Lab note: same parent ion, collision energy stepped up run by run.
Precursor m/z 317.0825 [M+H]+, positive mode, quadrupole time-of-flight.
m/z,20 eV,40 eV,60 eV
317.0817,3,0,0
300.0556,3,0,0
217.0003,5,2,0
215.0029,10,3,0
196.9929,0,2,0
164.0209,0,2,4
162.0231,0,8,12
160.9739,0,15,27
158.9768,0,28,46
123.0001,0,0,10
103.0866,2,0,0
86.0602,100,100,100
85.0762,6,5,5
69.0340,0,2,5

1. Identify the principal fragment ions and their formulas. 162.0231 C10H7Cl+; 158.9768 C7H5Cl2+; 86.0602 C4H8NO+
2. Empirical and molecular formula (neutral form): C14H18Cl2N2O2
3. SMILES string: NC(=O)CCCNC(=O)CCCc1ccc(Cl)c(Cl)c1
